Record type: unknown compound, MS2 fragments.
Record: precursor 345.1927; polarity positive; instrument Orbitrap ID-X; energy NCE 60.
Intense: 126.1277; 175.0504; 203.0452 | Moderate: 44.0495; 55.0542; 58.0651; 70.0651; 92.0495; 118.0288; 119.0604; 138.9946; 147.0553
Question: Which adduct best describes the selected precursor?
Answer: [M+H]+
Question: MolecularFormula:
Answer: C18H24N4O3
Question: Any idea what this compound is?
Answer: N-[2-(1-methylpiperidin-4-yl)ethyl]-2,5-dioxo-2,3,4,5-tetrahydro-1H-1,4-benzodiazepine-8-carboxamide
Question: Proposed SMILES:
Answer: CN1CCC(CCNC(=O)c2ccc3c(c2)NC(=O)CNC3=O)CC1
